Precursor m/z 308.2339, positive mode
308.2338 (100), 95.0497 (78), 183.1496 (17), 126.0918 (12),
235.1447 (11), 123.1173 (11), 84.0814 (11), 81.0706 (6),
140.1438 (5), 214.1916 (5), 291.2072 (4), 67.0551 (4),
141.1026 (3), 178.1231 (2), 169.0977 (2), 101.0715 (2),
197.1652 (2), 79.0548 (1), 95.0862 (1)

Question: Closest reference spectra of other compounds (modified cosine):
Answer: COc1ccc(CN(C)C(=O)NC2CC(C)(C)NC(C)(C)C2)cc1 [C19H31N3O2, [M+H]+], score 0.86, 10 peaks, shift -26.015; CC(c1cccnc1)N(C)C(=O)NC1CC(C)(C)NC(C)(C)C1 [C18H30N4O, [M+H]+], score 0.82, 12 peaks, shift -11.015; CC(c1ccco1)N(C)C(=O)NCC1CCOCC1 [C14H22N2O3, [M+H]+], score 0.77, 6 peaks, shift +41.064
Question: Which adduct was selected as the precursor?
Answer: [M+H]+
Question: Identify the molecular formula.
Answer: C17H29N3O2
Question: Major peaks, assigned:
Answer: 183.1496 C10H19N2O+, 126.0918 C7H12NO+, 95.0497 C6H7O+
Question: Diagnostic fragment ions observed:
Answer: 84.0814 = tetrahydropyridinium (piperidine type)
Question: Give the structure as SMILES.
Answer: CC1(C)CC(NC(=O)N(C)C(C)c2ccco2)CC(C)(C)N1
Question: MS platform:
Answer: Bruker timsTOF Pro 2
Question: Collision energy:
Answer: stepped 20/40/60 eV
Question: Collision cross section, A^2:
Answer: 174.6
